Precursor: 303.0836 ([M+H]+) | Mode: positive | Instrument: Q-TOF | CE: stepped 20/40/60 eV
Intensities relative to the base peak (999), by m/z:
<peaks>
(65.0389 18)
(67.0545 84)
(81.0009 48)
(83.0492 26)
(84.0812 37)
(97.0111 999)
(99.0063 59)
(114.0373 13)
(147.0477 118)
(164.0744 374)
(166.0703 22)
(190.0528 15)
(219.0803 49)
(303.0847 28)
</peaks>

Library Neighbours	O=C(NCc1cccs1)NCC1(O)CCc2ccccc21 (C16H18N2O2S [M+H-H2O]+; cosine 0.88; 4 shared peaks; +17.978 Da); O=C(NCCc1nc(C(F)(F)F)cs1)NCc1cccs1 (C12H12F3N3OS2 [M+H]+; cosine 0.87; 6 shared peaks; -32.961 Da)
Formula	C12H18N2O3S2
Precursor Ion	C12H19N2O3S2+
Fragments	219.0803 C8H15N2O3S+, 164.0744 C6H14NO2S+, 147.0477 C6H11O2S+, 97.0111 C5H5S+, 67.0545 C5H7+
Rdbe	5
Name	3-{[1-(methanesulfonylmethyl)cyclopropyl]methyl}-1-[(thiophen-2-yl)methyl]urea
Smiles	CS(=O)(=O)CC1(CNC(=O)NCc2cccs2)CC1
